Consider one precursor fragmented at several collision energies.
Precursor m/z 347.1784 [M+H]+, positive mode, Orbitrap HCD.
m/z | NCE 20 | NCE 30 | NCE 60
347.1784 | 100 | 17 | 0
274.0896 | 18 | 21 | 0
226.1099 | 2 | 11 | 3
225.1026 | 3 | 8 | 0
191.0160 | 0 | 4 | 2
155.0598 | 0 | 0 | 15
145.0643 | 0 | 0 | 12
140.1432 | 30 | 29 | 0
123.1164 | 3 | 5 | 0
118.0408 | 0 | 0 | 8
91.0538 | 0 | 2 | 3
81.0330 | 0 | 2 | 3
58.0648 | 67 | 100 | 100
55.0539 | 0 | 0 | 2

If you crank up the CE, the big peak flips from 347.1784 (C19H27N2O2S+) to 58.0648 (C3H8N+).
Fragmentation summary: 274.0896 C15H16NO2S+; 140.1432 C9H18N+; 58.0648 C3H8N+. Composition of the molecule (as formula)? C19H26N2O2S. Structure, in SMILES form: O=S(=O)(NC1CC(C)(C)NC(C)(C)C1)c1cccc2ccccc12. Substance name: N-(2,2,6,6-tetramethylpiperidin-4-yl)naphthalene-1-sulfonamide.
